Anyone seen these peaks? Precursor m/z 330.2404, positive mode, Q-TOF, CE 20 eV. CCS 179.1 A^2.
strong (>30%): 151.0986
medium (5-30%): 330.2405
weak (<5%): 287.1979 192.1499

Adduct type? [M+H]+
Candidate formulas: C17H27N7 (+1.0 ppm), C16H32ClN5 (-4.6 ppm), C21H31NO2 (-7.2 ppm); 11 CHNOPSFCl formulas within 10 ppm
What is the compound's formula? C17H27N7
Loss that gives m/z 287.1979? C2H5N
2D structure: C1CCC(CN(C)Cc2nccc(N)n2)C(c2cnn(C)c2)N1C
